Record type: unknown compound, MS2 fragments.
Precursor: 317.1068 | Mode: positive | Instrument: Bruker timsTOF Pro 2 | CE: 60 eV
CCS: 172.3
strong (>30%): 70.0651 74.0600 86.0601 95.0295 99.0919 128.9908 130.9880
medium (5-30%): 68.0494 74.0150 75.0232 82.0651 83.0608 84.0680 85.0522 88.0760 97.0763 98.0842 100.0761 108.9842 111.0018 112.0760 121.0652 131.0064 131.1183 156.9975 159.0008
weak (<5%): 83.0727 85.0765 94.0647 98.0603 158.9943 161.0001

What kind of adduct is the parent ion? [M+H]+. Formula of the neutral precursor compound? C14H18ClFN2O3. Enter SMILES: O=C(COc1ccc(F)cc1Cl)N1CCN(CCO)CC1.
